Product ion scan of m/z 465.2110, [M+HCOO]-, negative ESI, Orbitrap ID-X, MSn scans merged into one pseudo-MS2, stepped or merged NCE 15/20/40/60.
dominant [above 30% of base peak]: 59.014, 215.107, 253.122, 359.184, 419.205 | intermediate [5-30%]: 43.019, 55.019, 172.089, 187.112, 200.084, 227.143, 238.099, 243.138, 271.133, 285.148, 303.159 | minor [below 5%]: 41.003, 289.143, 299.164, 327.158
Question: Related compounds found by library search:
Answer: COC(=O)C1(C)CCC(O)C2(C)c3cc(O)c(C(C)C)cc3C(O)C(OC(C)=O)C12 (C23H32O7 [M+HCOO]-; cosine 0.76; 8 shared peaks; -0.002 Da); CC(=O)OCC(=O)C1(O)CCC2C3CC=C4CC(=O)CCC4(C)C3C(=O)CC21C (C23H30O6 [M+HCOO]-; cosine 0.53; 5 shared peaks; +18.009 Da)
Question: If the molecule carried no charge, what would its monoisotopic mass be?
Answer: 420.2148
Question: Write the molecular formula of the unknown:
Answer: C23H32O7
Question: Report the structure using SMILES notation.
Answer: COC(=O)C1(C)CCC(O)C2(C)c3c(O)cc(C(C)C)cc3C(O)C(OC(C)=O)C12
